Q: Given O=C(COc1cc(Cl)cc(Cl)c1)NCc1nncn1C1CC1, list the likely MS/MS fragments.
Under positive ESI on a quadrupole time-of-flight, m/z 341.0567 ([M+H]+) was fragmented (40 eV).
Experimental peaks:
30-100%: [122.072, 137.083]
5-30%: [110.072, 111.001, 123.079, 139.099, 174.971]
Collision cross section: 173.8
